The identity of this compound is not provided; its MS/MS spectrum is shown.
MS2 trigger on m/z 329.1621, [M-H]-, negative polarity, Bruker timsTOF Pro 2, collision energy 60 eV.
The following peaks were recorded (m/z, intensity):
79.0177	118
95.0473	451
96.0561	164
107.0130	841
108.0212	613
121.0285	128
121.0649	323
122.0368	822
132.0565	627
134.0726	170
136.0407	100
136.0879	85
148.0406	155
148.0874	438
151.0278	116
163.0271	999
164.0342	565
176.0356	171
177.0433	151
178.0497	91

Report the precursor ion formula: C17H21N4O3-. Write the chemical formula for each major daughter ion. 164.0342 C8H6NO3-; 132.0565 C7H6N3-; 122.0368 C5H4N3O-. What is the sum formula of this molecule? C17H22N4O3. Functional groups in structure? amide; methoxy; benzene ring; piperidine. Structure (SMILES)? COc1ccc(C(=O)N2CCCCC2c2n[nH]c(C)n2)cc1OC.
